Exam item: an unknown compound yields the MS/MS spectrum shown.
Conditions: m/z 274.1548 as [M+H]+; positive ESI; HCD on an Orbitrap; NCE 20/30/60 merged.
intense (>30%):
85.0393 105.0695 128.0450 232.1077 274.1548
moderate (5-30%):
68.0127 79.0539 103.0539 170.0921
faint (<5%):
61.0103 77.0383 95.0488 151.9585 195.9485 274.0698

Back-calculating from [M+H]+, 274.1548 - 1.0073 yields a neutral mass of 273.1475 Da.
A 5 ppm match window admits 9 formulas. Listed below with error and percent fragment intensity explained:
C15H19N3O2 -0.7 ppm, 98%
C7H21ClFN7O -1.8 ppm, 48%
C10H20ClN7 +2.4 ppm, 51%
C8H19N9S -3.3 ppm, 57%
C12H20FN3O3 -4.9 ppm, 75%
Result: C15H19N3O2 explains the most MS/MS signal at -0.7 ppm, RDBE 8.
Peak-by-peak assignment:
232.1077 C12H14N3O2+, loss of propene (C3H6)
170.0921 C7H12N3O2+, loss of C8H8
128.0450 C4H6N3O2+, loss of C11H14
105.0695 C8H9+, loss of C7H11N3O2
103.0539 C8H7+, loss of C7H13N3O2
85.0393 C3H5N2O+, loss of C12H15NO
79.0539 C6H7+, loss of C9H13N3O2
Fragmentation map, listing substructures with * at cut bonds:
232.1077 *n1c(=O)cc(NC(C)c2ccccc2)[nH]c1=O
170.0921 *Nc1cc(=O)n(C(C)C)c(=O)[nH]1
128.0450 *Nc1cc(=O)n(*)c(=O)[nH]1
105.0695 *C(C)c1ccccc1
So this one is Mavacamten, C15H19N3O2, with SMILES CC(Nc1cc(=O)n(C(C)C)c(=O)[nH]1)c1ccccc1.
